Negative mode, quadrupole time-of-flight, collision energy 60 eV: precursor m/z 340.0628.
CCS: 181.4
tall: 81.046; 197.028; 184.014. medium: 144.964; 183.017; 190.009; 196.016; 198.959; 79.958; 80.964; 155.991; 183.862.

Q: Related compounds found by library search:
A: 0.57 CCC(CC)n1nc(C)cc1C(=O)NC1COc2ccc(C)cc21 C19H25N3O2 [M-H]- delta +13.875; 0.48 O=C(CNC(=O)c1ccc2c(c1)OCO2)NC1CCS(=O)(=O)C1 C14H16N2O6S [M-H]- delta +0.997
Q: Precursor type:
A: [M-H]-
Q: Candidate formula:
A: C15H17Cl2N3O2
Q: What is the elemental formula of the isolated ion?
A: C15H16Cl2N3O2-
Q: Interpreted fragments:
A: 198.959 C8H3Cl2NO-; 81.046 C4H5N2-
Q: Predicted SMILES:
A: COCCC(NC(=O)c1ccnn1C)c1ccc(Cl)c(Cl)c1
